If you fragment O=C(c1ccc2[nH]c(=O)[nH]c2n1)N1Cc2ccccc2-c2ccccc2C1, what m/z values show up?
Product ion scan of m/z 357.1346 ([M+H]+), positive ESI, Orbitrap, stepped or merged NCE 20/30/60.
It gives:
<peak_list>
  <p productMz="152.045" intensity="52"/>
  <p productMz="178.078" intensity="28" ion="C14H10+"/>
  <p productMz="179.086" intensity="100" ion="C14H11+"/>
  <p productMz="191.057" intensity="8" ion="C8H7N4O2+"/>
  <p productMz="196.112" intensity="6" ion="C14H14N+"/>
  <p productMz="357.135" intensity="14" ion="C21H17N4O2+"/>
</peak_list>
